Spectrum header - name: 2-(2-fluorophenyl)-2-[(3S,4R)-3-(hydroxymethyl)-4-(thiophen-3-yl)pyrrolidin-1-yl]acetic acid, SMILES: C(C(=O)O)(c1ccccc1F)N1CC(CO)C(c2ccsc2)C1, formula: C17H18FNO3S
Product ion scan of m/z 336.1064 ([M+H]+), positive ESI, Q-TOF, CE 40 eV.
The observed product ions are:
dominant (above 30% of base peak): 125.040 153.035 97.045 136.056 290.102. intermediate (5-30%): 109.045 123.027 184.079.
Ion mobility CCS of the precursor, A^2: 174.2
